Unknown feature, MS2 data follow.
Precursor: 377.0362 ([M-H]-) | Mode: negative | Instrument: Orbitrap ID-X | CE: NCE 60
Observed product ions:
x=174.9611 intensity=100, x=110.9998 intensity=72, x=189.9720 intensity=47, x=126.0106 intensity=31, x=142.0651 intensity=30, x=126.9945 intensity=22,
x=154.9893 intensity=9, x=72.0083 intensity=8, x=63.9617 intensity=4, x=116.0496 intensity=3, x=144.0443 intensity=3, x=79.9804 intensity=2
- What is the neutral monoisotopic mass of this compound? 378.0441
- What's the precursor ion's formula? C17H14ClN2O4S-
- Annotate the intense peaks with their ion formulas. 189.9720 C6H5ClNO2S-; 174.9611 C6H4ClO2S-; 142.0651 C10H8N-; 116.0496 C8H6N-; 110.9998 C6H4Cl-; 72.0083 C2H2NO2-; 63.9617 O2S-
- Fragment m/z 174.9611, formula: C6H4ClO2S-
- What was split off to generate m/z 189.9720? C11H9NO2
- Anyone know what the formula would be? C17H15ClN2O4S
- What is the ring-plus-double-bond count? 11
- Functional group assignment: carboxylic acid; sulfonamide; benzene ring; indole; aryl chloride
- Assigned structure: O=C(O)C(Cc1c[nH]c2ccccc12)NS(=O)(=O)c1ccc(Cl)cc1
